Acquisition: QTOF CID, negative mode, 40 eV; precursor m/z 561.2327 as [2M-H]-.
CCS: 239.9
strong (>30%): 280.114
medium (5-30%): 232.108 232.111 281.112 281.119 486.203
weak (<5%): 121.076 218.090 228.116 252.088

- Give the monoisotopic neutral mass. 281.1198
- Empirical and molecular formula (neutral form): C13H19N3O2S
- Major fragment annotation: 228.116 C10H18N3OS-; 121.076 C7H9N2-
- Substructure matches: amide; alcohol; thioether; pyrazole
- What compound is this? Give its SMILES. O=C(NCC1(O)CCSC1)c1[nH]nc2c1CCCC2
